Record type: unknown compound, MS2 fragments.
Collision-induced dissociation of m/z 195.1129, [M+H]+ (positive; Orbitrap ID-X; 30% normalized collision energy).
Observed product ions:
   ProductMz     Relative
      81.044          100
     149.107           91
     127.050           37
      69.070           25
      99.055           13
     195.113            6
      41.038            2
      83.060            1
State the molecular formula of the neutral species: C10H14N2O2. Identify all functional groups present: carboxylic acid; pyrazole. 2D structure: O=C(O)Cc1ccn(C2CCCC2)n1.
